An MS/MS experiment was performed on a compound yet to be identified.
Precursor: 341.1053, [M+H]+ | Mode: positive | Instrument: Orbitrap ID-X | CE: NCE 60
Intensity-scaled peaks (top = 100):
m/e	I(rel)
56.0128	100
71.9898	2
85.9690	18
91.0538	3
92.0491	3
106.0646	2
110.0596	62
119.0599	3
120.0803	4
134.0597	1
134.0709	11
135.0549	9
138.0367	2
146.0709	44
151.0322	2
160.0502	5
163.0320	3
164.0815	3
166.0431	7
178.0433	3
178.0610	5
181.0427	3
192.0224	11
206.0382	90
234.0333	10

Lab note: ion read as [M+H]+, so M = 341.1053 - 1.0073 = 340.0980 Da.
Note: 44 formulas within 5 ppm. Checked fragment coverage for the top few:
C10H19ClFN6O2P +0.2 ppm, 77%
C10H13FN10OS +0.5 ppm, 97%
C14H14F2N4O4 -0.8 ppm, 90%
C17H16N4O2S -4.0 ppm, 100%
C11H15F3N4O5 -4.2 ppm, 80%
Fragment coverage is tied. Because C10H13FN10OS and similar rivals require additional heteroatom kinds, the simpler C17H16N4O2S is chosen (-4.0 ppm; RDBE 12).
Peak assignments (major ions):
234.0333 C10H8N3O2S+, loss of C7H9N
206.0382 C9H8N3OS+, loss of C8H9NO
192.0224 C8H6N3OS+, loss of C9H11NO
134.0709 C7H8N3+, loss of C10H9NO2S
56.0128 C2H2NO+, loss of C15H15N3OS
The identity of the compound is Cc1cccn2c(=O)nc(SCC(=O)N(C)c3ccccc3)nc12, formula C17H16N4O2S.
